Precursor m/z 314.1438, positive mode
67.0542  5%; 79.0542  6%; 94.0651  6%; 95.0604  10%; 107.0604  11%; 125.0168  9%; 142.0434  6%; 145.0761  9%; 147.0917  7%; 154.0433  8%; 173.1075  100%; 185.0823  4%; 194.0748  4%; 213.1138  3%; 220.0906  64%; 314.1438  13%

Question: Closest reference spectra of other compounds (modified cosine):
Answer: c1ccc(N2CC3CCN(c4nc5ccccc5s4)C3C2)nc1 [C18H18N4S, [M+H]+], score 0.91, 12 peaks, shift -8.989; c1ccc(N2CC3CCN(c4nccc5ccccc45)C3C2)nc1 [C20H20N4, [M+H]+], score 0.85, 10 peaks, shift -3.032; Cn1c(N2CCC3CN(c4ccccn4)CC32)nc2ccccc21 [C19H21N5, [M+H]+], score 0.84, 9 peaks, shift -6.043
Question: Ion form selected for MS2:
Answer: [M+H]+
Question: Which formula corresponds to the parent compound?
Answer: C16H19N5S
Question: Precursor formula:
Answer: C16H20N5S+
Question: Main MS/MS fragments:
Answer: 220.0906 C11H14N3S+; 173.1075 C11H13N2+; 125.0168 C5H5N2S+; 107.0604 C6H7N2+; 95.0604 C5H7N2+
Question: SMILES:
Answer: c1ccc(N2CC3CCN(c4nnc(C5CC5)s4)C3C2)nc1
Question: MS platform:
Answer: Orbitrap ID-X
Question: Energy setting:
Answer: NCE 45%
